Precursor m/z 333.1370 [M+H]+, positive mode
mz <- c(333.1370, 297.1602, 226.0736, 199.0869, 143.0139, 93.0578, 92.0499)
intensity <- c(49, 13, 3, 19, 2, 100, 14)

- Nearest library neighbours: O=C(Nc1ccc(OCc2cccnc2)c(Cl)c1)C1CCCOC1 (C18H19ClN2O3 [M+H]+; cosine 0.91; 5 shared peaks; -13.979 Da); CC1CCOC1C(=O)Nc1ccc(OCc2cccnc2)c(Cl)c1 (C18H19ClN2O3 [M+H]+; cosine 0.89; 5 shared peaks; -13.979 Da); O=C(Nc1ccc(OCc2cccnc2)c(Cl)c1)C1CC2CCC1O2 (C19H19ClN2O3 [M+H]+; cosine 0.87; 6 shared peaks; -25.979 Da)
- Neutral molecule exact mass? 332.1292
- Formulas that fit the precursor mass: C18H21ClN2O2 (+1.7 ppm), C17H26Cl2O2 (-3.8 ppm), C9H20N10S2 (-5.0 ppm), C10H18FN8O2P (+6.9 ppm); 66 CHNOPSFCl formulas within 10 ppm
- Formula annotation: C18H21ClN2O2
- Output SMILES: CC(C)(C)CC(=O)Nc1ccc(OCc2cccnc2)c(Cl)c1
- MS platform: Bruker timsTOF Pro 2
- Energy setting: 20/40/60 eV combined
- CCS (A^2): 174.8
